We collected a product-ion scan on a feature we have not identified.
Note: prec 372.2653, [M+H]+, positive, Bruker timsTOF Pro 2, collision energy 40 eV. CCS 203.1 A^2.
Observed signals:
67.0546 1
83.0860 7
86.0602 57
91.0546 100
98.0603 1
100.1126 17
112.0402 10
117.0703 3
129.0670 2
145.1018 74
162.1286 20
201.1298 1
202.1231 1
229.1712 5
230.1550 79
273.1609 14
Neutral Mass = 371.2573
Precursor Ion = C22H34N3O2+
Fragments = 230.1550 C15H20NO+; 145.1018 C11H13+; 91.0546 C7H7+
Formula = C22H33N3O2
Rdbe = 8
Groups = amide, urea, benzene ring
Smiles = O=C(CCCNC(=O)NC1CCCCC1)NCC1(c2ccccc2)CCC1
Name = 4-[(cyclohexylcarbamoyl)amino]-N-[(1-phenylcyclobutyl)methyl]butanamide
